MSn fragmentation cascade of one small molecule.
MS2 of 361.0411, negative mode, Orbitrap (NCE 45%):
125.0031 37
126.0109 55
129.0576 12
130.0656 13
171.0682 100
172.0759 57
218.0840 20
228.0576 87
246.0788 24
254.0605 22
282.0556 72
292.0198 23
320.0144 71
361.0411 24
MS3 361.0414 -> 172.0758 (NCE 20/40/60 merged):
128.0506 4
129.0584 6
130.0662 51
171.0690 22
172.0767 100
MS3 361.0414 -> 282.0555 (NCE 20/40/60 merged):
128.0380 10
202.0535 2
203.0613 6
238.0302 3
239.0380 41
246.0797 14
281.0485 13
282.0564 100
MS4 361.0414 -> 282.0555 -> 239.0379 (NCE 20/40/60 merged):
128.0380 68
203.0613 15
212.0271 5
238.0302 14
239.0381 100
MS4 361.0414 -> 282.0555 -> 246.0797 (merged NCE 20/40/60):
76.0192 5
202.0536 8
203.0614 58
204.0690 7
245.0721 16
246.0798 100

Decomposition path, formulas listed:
C17H14ClN2O3S- -(C6H4ClNO2S)-> C11H10NO-
- What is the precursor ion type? [M-H]-
- what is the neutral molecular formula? C17H15ClN2O3S
- Which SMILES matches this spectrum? Cc1noc(C)c1-c1ccc(S(=O)(=O)Nc2ccc(Cl)cc2)cc1
- Molecule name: N-(4-CHLOROPHENYL)-4-(3,5-DIMETHYL-1,2-OXAZOL-4-YL)BENZENE-1-SULFONAMIDE
